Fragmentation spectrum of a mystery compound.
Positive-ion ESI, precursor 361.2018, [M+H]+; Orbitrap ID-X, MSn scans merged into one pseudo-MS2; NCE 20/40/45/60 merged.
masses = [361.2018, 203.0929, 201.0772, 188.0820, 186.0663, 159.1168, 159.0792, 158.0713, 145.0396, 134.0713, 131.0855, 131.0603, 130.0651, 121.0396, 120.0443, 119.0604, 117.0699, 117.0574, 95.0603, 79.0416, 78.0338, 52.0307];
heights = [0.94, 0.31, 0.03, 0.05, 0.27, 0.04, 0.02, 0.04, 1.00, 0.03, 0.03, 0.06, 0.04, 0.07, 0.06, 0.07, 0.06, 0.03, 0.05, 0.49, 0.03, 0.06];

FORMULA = C22H24N4O
SMILES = Cc1c(C(=O)NC(C)c2ccc3c(c2)CCCC3)cnn1-c1ccncc1
